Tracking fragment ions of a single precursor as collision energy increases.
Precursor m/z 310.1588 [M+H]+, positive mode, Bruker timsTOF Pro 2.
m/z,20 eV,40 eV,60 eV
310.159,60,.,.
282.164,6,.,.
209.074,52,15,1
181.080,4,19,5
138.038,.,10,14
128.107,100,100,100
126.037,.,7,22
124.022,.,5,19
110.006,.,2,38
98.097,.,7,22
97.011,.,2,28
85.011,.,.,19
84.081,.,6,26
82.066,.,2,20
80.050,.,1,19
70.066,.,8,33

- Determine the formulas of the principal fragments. 209.074 C10H13N2OS+, 181.080 C9H13N2S+, 138.038 C7H8NS+, 128.107 C7H14NO+, 126.037 C6H8NS+, 124.022 C6H6NS+, 110.006 C5H4NS+, 98.097 C6H12N+
- Predicted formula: C15H23N3O2S
- Resolved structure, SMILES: CC1CN(CCN2CCN(c3cccs3)C(=O)C2)CCO1
